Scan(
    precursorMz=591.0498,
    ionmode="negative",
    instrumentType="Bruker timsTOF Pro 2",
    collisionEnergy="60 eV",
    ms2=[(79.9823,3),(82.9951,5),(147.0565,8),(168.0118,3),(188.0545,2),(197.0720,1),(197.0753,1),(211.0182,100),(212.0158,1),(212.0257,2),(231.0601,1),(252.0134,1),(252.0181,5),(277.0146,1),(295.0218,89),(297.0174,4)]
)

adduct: [2M-H]-
formula: C12H12N2O3S2
precursor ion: C24H23N4O6S4-
fragments: 295.0218 C12H11N2O3S2-, 211.0182 C8H7N2O3S-, 168.0118 C7H6NO2S-, 82.9951 C4H3S-
smiles: Cc1ccc(NC(=O)c2ccsc2)cc1S(N)(=O)=O
